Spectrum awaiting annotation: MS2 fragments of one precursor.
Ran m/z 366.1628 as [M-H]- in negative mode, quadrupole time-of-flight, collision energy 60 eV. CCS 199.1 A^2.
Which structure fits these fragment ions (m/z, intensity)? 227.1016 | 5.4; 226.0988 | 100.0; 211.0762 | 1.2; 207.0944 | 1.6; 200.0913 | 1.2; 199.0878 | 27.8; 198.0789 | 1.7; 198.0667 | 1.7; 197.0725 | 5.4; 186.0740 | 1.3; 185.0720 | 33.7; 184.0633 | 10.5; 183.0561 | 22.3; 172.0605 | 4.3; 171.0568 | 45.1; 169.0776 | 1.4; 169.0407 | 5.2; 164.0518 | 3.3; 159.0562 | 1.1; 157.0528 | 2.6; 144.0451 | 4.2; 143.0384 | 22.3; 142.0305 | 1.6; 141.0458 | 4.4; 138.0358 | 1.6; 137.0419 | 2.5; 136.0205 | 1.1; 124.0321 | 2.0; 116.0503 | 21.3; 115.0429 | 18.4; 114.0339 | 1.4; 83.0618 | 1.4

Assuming [M-H]-, what neutral mass results? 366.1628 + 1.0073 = 367.1701 Da.
Elemental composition C21H22FN3O2 (+1.3 ppm, RDBE 12), picked from 61 formulas within 10 ppm.
Assigned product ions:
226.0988 C13H12N3O-, loss of C8H9FO
199.0878 C12H11N2O-, loss of C9H10FNO
185.0720 C11H9N2O-, loss of C10H12FNO
183.0561 C11H7N2O-, loss of C10H14FNO
171.0568 C10H7N2O-, loss of C11H14FNO
116.0503 C8H6N-, loss of C13H15FN2O2
115.0429 C8H5N-, loss of C13H16FN2O2
Fragment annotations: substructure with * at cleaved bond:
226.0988 *N1CCN(C(=O)c2c[nH]c3ccccc23)CC1
116.0503 *c1c[nH]c2ccccc12
115.0429 *c1c[nH]c2ccccc12
The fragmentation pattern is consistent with COc1ccc(CN2CCN(C(=O)c3c[nH]c4ccccc34)CC2)cc1F, formula C21H22FN3O2.
